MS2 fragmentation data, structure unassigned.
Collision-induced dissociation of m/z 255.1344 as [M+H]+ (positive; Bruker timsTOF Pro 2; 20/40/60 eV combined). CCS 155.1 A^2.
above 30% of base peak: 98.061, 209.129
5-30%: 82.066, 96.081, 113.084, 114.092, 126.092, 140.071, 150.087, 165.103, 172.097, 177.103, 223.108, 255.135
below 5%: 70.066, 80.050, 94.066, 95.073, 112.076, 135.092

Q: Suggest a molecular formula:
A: C12H18N2O4
Q: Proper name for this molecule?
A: 2-(methoxymethyl)-1-[(5-methyl-1,2-oxazol-3-yl)methyl]pyrrolidine-2-carboxylic acid
Q: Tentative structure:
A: COCC1(C(=O)O)CCCN1Cc1cc(C)on1
